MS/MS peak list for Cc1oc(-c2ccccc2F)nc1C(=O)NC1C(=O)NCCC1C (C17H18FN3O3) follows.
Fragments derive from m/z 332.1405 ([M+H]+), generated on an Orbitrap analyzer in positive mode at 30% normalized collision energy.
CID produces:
69.0698(59) <C5H9+>, 84.0807(969) <C5H10N+>, 112.0756(272) <C6H10NO+>, 178.0663(97) <C10H9FNO+>, 203.0615(392) <C11H8FN2O+>, 222.0561(868), 286.1350(999) <C16H17FN3O+>, 332.1401(94) <C17H19FN3O3+>
